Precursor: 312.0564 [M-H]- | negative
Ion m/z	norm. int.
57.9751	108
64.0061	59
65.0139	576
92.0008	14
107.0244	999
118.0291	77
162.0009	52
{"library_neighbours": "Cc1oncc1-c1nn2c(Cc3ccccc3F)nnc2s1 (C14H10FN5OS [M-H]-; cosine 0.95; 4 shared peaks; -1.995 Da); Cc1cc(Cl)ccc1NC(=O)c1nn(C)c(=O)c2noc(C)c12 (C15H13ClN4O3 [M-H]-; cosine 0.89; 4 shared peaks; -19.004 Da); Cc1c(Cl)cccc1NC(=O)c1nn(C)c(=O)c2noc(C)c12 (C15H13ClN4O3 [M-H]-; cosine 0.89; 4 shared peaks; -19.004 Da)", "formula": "C14H11N5O2S", "smiles": "COc1ccc(-c2nnc3sc(-c4cnoc4C)nn23)cc1", "instrument": "Orbitrap ID-X", "collision_energy": "60% (normalized)"}
